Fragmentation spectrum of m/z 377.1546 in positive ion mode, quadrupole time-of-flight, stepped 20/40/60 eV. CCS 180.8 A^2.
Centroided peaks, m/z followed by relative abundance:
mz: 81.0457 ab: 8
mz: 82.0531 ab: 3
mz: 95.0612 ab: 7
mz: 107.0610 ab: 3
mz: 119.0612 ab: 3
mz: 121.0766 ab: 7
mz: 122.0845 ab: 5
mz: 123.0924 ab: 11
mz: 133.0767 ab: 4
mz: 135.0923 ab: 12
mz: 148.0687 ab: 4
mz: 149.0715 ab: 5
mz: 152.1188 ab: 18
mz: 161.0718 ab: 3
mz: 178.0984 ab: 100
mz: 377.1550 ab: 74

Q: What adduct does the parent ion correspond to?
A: [M+H]+
Q: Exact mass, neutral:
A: 376.1466
Q: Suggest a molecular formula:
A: C19H22ClFN4O
Q: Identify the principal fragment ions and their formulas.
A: 178.0984 C9H12N3O+; 152.1188 C8H14N3+; 121.0766 C7H9N2+
Q: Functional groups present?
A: urea; benzene ring; piperidine; imidazole; aryl fluoride; aryl chloride
Q: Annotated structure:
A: O=C(NCC1(c2ccc(F)cc2Cl)CC1)N1CCCC(c2ncc[nH]2)C1
Q: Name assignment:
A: N-{[1-(2-chloro-4-fluorophenyl)cyclopropyl]methyl}-3-(1H-imidazol-2-yl)piperidine-1-carboxamide
